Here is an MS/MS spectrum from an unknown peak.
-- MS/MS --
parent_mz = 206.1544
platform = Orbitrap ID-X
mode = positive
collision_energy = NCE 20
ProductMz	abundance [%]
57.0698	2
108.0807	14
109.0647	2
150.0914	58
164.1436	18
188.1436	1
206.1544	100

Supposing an [M+H]+ ion, M works out to 206.1544 - 1.0073 = 205.1471 Da.
2 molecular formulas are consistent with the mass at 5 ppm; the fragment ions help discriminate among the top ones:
C13H19NO +2.2 ppm, 100%
C10H20FNO2 -3.3 ppm, 2%
Final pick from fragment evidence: C13H19NO, at +2.2 ppm, RDBE 5.
Annotated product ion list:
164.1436 C11H18N+, loss of ketene (C2H2O)
150.0914 C9H12NO+, loss of butene (C4H8)
108.0807 C7H10N+, loss of C6H10O
Name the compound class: Benzenoids > Benzene and substituted derivatives > Anilides
Result: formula C13H19NO, SMILES c1cc(CCCC)cc(C)c1NC(C)=O
